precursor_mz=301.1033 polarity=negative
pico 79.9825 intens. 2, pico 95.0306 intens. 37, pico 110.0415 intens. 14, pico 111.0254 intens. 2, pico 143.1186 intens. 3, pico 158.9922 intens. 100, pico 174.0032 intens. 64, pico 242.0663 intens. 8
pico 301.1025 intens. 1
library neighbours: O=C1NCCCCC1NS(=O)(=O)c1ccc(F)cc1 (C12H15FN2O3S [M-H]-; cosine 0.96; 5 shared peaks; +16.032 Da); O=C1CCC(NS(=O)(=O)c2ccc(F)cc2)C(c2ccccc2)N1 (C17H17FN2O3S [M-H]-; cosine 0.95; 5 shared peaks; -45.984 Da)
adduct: [M-H]-
formula: C13H19FN2O3S
smiles: CNC(=O)C(CC(C)C)NS(=O)(=O)c1ccc(F)cc1
instrument: Bruker timsTOF Pro 2
collision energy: 40 eV
ccs: 166.1
